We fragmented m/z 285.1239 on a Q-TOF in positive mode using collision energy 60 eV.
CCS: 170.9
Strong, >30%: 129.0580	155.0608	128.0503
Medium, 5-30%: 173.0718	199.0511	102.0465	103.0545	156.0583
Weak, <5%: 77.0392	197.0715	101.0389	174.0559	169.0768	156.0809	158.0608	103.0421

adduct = [M+H]+
neutral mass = 284.1161
formula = C16H16N2O3
precursor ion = C16H17N2O3+
smiles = O=C(NC1CCCC1C(=O)O)c1ccc2ncccc2c1
